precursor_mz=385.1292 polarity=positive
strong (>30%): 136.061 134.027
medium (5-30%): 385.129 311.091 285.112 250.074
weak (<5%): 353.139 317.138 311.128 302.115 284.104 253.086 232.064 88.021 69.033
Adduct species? [M+H]+
Anyone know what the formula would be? C14H20N6O5S
Major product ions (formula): 250.074 C9H16NO5S+, 136.061 C5H6N5+, 134.027 C4H8NO2S+, 88.021 C3H6NS+, 69.033 C4H5O+
Notable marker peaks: 136.061 = protonated adenine
Metabolite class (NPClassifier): Carbohydrates / Nucleosides
Putative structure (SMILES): Nc1ncnc2c1ncn2C1OC(CSCCC(N)C(=O)O)C(O)C1O
What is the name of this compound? S-adenosylhomocysteine
Occurs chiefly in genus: Homo
Instrument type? Orbitrap ID-X
Which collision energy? 20% (normalized)
